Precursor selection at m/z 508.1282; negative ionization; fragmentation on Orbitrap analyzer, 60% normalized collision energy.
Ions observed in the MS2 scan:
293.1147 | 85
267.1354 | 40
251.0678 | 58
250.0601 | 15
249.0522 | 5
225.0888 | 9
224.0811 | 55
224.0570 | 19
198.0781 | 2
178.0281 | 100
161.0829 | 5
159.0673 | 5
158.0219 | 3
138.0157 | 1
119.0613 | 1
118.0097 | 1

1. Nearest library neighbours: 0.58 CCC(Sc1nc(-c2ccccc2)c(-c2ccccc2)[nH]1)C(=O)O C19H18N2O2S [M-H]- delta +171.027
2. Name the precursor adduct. [M+Cl]-
3. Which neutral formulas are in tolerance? C22H19F4N7O (+0.2 ppm), C26H23N3O6 (+0.2 ppm), C16H29F2N5O5S2 (+2.1 ppm); 138 CHNOPSFCl formulas within 5 ppm
4. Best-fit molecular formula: C22H19F4N7O
5. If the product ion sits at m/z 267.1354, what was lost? C8H4ClF4NO
6. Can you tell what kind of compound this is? Pyrazoles
7. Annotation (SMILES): CC(C)n1nc(-c2ccc(NC(=O)Nc3cc(C(F)(F)F)ccc3F)cc2)c2c(N)ncnc21
8. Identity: AD80
